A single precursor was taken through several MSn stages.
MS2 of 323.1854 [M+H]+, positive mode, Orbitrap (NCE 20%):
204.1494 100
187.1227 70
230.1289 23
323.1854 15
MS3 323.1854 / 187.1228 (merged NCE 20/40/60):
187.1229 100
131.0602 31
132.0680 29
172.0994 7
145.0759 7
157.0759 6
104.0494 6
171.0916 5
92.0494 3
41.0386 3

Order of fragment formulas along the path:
C19H23N4O+, minus C7H8N2O gives C12H15N2+
Formula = C19H22N4O
Smiles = CCC(C)C(NC(=O)Nc1ccccc1)c1nc2ccccc2[nH]1
